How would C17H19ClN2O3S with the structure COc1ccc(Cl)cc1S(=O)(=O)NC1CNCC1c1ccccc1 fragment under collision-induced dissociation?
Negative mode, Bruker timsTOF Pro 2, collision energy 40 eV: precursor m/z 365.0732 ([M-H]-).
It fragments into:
111.001=74%
118.991=7%
141.006=78%
141.982=15%
187.958=10%
204.973=53%
219.984=100%
365.074=13%
CCS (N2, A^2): 180.1
